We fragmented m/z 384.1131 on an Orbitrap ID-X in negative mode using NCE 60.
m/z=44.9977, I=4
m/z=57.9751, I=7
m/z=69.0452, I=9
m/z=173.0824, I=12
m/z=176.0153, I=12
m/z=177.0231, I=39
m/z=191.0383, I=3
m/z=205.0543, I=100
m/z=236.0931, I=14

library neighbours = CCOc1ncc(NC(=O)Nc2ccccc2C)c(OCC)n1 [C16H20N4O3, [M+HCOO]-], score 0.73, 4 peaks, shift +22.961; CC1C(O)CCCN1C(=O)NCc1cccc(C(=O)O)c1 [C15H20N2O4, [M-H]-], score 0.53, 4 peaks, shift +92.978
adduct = [M+HCOO]-
neutral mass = 339.1154
formula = C17H17N5OS
rdbe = 12
groups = amide, thioether, benzene ring, pyridine
smiles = CCn1c(SCC(=O)Nc2ccccc2)nnc1-c1cccnc1
